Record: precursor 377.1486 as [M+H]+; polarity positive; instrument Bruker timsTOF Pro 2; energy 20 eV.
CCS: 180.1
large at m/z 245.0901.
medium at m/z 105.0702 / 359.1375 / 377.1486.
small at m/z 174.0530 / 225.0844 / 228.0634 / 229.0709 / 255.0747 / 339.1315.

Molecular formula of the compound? C20H19F3N2O2. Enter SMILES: CC(C(=O)NC1CCN(c2ccccc2C(F)(F)F)C1=O)c1ccccc1. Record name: N-{2-oxo-1-[2-(trifluoromethyl)phenyl]pyrrolidin-3-yl}-2-phenylpropanamide.
